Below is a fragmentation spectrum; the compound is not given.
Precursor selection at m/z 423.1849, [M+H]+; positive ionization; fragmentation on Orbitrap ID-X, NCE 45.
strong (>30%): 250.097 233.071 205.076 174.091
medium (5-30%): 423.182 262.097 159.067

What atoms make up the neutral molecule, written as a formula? C23H26N4O2S. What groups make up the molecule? sulfonamide, benzene ring, piperazine. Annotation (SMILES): Cc1ccccc1-c1ccc(N2CCN(S(=O)(=O)CCc3ccccc3)CC2)nn1.
